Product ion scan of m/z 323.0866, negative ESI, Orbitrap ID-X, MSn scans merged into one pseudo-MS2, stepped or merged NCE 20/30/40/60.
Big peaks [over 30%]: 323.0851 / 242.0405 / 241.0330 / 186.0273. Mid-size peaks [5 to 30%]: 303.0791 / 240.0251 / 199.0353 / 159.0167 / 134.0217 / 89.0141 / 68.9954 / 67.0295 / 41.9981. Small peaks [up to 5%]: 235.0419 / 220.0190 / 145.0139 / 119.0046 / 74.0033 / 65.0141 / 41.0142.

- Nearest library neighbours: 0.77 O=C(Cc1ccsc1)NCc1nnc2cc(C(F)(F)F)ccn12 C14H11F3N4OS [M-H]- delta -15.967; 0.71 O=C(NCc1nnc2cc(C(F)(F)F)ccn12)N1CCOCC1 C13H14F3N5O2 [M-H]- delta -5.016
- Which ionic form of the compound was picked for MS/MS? [M-H]-
- So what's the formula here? C13H11F3N6O
- Give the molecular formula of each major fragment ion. 186.0273 C7H3F3N3-, 89.0141 C5HN2-, 68.9954 CF3-, 67.0295 C3H3N2-, 41.9981 CNO-
- Which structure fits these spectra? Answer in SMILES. c1(CNC(=O)Cn2ccnc2)nnc2cc(C(F)(F)F)ccn12
